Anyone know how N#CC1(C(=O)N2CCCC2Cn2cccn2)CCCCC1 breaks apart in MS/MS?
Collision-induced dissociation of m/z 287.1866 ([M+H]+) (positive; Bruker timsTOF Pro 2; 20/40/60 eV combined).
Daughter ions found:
mass_to_charge: [219.1498,81.0701,287.1870,108.0811,84.0811,79.0546]
relInt: [100.0,24.9,18.7,9.2,7.3,5.9]
CCS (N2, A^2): 170.4
